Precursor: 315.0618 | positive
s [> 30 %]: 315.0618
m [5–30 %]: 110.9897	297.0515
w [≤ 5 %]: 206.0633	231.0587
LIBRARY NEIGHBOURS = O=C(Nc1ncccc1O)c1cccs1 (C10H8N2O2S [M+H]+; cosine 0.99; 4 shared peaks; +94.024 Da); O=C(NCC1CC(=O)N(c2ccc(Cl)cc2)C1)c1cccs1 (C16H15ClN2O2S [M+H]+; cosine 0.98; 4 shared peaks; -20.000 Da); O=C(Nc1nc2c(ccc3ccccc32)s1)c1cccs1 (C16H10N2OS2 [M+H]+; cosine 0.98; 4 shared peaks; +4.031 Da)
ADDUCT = [M+H]+
FORMULA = C16H14N2OS2
GROUPS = amide; benzene ring; thiophene; thiazole
SMILES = Cc1ccc(C)c(-c2csc(NC(=O)c3cccs3)n2)c1
INSTRUMENT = Orbitrap ID-X
COLLISION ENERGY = 20% (normalized)
